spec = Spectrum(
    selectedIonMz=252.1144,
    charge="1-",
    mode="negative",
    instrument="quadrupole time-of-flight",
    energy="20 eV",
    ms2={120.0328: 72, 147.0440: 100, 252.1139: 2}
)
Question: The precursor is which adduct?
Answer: [M-H]-
Question: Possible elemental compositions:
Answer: C15H15N3O (+0.6 ppm), C9H17F2N3O3 (-8.4 ppm), C9H20ClN3O3 (+9.3 ppm); 10 CHNOPSFCl formulas within 10 ppm
Question: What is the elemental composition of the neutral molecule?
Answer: C15H15N3O
Question: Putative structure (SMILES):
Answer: C=C(C)c1nc(C#N)c(NCc2ccc(C)cc2)o1
